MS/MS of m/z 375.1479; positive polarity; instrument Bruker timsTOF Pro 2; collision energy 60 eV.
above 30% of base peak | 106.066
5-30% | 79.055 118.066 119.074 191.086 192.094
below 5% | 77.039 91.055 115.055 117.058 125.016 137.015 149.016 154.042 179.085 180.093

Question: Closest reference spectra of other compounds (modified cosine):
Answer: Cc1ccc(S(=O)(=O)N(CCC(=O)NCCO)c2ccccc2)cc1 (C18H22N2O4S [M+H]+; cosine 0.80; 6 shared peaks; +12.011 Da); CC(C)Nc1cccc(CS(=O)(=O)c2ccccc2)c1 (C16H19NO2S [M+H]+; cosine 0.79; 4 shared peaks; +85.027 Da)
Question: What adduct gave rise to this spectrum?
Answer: [M+H]+
Question: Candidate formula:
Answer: C20H23ClN2O3
Question: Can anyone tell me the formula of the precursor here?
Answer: C20H24ClN2O3+
Question: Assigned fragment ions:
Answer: 125.016 C7H6Cl+; 119.074 C8H9N+; 118.066 C8H8N+; 106.066 C7H8N+; 79.055 C6H7+
Question: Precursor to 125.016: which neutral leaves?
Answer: C13H18N2O3
Question: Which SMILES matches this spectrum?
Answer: CCC(=O)NC(C(=O)NCC(OC)c1ccc(Cl)cc1)c1ccccc1
Question: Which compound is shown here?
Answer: N-({[2-(4-chlorophenyl)-2-methoxyethyl]carbamoyl}(phenyl)methyl)propanamide
